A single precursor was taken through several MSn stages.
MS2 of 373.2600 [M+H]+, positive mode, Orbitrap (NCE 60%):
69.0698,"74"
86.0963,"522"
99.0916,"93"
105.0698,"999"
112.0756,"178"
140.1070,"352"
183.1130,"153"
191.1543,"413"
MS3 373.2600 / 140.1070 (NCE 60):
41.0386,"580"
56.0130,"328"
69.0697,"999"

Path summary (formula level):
C21H33N4O2+, minus C13H19N3O gives C8H14NO+
formula: C21H32N4O2
smiles: O=C(CCNC(=O)N1CCN(CCc2ccccc2)CC1)N1CCCCC1
